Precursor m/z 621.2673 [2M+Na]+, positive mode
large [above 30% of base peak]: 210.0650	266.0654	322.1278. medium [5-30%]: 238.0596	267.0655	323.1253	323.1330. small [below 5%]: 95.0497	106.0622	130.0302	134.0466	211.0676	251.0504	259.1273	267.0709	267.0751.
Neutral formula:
C15H17N5O2
Precursor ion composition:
C30H34N10NaO4+
Which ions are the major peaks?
322.1278 C15H17N5NaO2+, 266.0654 C11H9N5NaO2+
Rings/DBs:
10
Structure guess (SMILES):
COc1ccccc1-c1noc(-c2cn(C(C)(C)C)nn2)n1
MS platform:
Bruker timsTOF Pro 2
Which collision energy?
60 eV
Collision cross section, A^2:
243.9
